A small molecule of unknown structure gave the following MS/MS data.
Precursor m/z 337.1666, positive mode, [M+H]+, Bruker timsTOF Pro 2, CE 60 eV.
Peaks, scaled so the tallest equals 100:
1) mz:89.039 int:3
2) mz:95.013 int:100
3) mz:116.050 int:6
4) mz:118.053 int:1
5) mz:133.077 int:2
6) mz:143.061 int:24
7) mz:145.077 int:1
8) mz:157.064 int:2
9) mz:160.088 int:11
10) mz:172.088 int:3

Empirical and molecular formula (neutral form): C19H20N4O2
Best-matching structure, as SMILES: Cc1ccc2ncnc(NC3CCN(C(=O)c4ccco4)CC3)c2c1
Proposed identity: N-[1-(furan-2-carbonyl)piperidin-4-yl]-6-methylquinazolin-4-amine
